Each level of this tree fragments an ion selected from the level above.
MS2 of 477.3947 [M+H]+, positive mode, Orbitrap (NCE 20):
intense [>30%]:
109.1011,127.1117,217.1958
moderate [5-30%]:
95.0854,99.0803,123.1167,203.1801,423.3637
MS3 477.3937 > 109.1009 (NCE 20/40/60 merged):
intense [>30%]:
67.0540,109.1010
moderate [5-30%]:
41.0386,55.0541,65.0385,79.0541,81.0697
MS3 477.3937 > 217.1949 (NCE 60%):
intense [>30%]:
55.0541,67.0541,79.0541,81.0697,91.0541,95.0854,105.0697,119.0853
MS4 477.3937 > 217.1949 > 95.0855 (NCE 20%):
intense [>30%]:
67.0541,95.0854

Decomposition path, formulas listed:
C30H53O4+ -(C22H40O4)-> C8H13+
C30H53O4+ -(C14H28O4)-> C16H25+ -(C9H14)-> C7H11+
Molecular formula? C30H52O4
Output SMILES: CC1(C)CCCC(C)(C2CCC3(C)C2C(O)CC2C4(C)CCC(O)C(C)(C)C4C(O)CC23C)O1
Q: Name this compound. Panaxatriol
Known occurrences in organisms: Panax ginseng
